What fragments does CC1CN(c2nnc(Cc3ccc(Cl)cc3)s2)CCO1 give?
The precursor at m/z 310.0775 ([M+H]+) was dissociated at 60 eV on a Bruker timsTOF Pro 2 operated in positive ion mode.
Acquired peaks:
150.011|2
125.016|100 C7H6Cl+
116.050|8
99.000|5
89.039|10 C7H5+
86.006|11
Collision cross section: 173.6
